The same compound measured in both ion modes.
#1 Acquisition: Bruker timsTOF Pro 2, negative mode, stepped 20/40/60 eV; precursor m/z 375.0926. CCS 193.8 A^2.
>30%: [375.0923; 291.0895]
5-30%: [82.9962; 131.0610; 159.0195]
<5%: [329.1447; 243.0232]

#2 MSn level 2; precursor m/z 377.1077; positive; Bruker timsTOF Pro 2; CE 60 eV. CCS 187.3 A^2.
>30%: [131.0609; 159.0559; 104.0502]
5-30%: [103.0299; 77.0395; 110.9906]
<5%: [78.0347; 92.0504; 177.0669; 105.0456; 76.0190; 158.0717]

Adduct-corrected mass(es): 376.0999 from 375.0926 as [M-H]-, 376.1004 from 377.1077 as [M+H]+.
- Top-ranked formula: C20H16N4O2S
- For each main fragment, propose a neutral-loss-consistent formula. from the [M+H]+ precursor, 159.0559 C9H7N2O+; 131.0609 C8H7N2+; 104.0502 C7H6N+; 103.0299 C6H3N2+; 77.0395 C6H5+
- Any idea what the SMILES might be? Cc1cccc2nc(C(=O)Nc3cccc(NC(=O)c4cccs4)c3)cn12
- Substance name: 5-methyl-N-[3-(thiophene-2-amido)phenyl]imidazo[1,2-a]pyridine-2-carboxamide
